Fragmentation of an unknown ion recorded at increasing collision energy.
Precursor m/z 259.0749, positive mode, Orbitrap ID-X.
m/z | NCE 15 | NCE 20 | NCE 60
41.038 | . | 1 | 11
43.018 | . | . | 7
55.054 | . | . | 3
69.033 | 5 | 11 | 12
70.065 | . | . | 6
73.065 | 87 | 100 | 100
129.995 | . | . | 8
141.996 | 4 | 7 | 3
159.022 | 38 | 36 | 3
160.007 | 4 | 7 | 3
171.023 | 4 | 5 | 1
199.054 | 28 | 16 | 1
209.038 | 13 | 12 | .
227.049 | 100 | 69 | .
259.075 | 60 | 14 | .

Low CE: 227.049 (C9H11N2O3S+) most intense. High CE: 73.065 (C4H9O+) most intense.
Precursor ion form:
[M+H]+
Fragment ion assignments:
227.049 C9H11N2O3S+, 209.038 C9H9N2O2S+, 199.054 C8H11N2O2S+, 159.022 C5H7N2O2S+, 73.065 C4H9O+, 69.033 C4H5O+, 41.038 C3H5+
Which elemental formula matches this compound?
C10H14N2O4S
Best-matching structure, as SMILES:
COC(C)(C)C(=O)NCc1nc(C(=O)O)cs1
